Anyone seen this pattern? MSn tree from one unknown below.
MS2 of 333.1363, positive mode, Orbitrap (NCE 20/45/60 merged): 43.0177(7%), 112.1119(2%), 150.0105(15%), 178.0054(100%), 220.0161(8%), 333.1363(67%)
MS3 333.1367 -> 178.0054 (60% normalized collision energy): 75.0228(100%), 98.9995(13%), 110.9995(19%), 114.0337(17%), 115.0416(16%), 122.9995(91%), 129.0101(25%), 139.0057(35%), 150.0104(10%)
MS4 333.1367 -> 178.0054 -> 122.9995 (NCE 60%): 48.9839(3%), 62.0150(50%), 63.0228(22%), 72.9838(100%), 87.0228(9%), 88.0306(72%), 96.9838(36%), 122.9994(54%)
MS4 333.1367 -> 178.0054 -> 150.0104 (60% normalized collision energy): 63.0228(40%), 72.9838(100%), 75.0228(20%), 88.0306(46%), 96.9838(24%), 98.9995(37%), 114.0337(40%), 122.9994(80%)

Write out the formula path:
C18H22ClN2O2+ -(C9H17NO)-> C9H5ClNO+ -(C2HNO)-> C7H4Cl+
C18H22ClN2O2+ -(C9H17NO)-> C9H5ClNO+ -(CO)-> C8H5ClN+
Adduct:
[M+H]+
Which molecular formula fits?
C18H21ClN2O2
Canonical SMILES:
Cc1onc(-c2ccccc2Cl)c1C(=O)N1CC(C)CC(C)C1
